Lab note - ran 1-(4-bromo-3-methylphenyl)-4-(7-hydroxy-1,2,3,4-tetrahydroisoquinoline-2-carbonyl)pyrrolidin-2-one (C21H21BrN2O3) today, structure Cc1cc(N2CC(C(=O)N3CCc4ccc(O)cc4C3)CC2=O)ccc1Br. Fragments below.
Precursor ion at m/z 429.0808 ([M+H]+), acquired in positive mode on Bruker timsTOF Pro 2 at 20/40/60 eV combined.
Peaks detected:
197.9917	999
232.0973	433
429.0815	277
204.1023	139
119.0734	119
150.0919	91
118.0656	68
133.0647	52
214.0870	33
121.0655	32
105.0705	28
Ion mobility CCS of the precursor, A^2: 200.4
